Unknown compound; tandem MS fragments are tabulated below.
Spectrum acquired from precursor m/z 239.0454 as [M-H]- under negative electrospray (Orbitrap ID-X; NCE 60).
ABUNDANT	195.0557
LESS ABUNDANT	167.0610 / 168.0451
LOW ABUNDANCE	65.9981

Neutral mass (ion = [M-H]-): 239.0454 + 1.0073 = 240.0527 Da.
11 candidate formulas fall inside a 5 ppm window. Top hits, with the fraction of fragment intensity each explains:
C9H12F3O2P -0.1 ppm, 82%
C7H9N6O2P +0.9 ppm, 85%
C11H10F2N2S -2.5 ppm, 10%
C13H8N2O3 -3.4 ppm, 100%
C5H10ClFN6O2 -4.6 ppm, 90%
Assigning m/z 167.0610 as C11H7N2- works for C13H8N2O3; the same peak has no subformula in C5H10ClFN6O2.
Since C13H8N2O3 explains more fragment intensity than any rival, it was chosen (-3.4 ppm, RDBE 11).
Product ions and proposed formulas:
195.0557 C12H7N2O-, loss of carbon dioxide (CO2)
167.0610 C11H7N2-, loss of C2O3
Substructures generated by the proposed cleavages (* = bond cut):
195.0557 *c1c[nH]c2c(ccc3cccnc32)c1=O
Everything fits 1,4-DPCA, C13H8N2O3, SMILES O=C(O)c1c[nH]c2c(ccc3cccnc32)c1=O.
What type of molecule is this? Phenanthrolines
